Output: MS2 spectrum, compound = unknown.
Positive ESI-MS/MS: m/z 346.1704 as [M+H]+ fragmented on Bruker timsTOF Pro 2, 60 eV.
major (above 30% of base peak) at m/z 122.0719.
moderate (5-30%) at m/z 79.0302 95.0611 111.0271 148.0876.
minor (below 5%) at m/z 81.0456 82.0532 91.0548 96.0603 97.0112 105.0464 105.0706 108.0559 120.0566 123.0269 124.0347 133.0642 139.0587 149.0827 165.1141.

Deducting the [M+H]+ adduct from the precursor gives 346.1704 - 1.0073 = 345.1631 Da.
45 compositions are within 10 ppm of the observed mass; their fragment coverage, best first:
C14H24FN5O2S -1.0 ppm, 100%
C17H23N5OS +2.3 ppm, 100%
C14H27N5OS2 -7.5 ppm, 100%
Fragment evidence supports C17H23N5OS and C14H27N5OS2 equally; accepted formula C17H23N5OS at +2.3 ppm with RDBE 9.
Peak-by-peak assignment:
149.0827 C7H9N4+, loss of C10H15NOS
148.0876 C8H10N3+, loss of C9H14N2OS
122.0719 C6H8N3+, loss of C11H16N2OS
120.0566 C6H6N3+, loss of C11H18N2OS
111.0271 C6H7S+, loss of C11H17N5O
95.0611 C5H7N2+, loss of C12H17N3OS
79.0302 C4H3N2+, loss of C13H21N3OS
Our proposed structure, Cc1ccc(CC(C)NC(=O)N2CCN(c3cnccn3)CC2)s1, matches the formula C17H23N5OS.
